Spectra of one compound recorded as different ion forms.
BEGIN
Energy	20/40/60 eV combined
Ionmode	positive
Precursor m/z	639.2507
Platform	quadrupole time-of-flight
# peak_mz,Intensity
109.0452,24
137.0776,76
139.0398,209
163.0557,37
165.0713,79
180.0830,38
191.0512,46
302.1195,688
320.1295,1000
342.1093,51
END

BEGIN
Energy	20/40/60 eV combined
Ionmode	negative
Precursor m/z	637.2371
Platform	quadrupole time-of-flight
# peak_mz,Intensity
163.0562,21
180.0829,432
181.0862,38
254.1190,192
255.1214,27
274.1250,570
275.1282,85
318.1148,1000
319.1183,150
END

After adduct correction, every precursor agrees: 319.1217 from 639.2507 as [2M+H]+, 319.1222 from 637.2371 as [2M-H]-.
1. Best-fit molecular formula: C17H18FNO4
2. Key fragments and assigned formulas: from the [2M+H]+ precursor, 320.1295 C17H19FNO4+; 165.0713 C10H10FO+; 163.0557 C10H8FO+
3. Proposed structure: Cc1cc(CNC(=O)C(C)Cc2cccc(F)c2)oc1C(=O)O
